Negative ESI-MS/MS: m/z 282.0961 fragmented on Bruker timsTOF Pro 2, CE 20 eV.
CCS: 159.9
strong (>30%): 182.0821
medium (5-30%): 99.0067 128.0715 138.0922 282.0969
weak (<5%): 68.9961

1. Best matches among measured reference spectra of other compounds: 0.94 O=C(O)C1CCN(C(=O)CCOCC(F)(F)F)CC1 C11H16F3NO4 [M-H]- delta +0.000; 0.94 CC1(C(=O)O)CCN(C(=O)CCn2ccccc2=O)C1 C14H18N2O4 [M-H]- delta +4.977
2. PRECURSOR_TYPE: [M-H]-
3. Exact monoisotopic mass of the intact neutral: 283.1031
4. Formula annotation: C11H16F3NO4
5. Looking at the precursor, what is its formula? C11H15F3NO4-
6. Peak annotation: 182.0821 C9H12NO3-; 138.0922 C8H12NO-; 128.0715 C6H10NO2-; 99.0067 C2H2F3O-
7. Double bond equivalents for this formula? 3
8. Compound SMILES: CC1(C(=O)O)CCN(C(=O)CCOCC(F)(F)F)C1
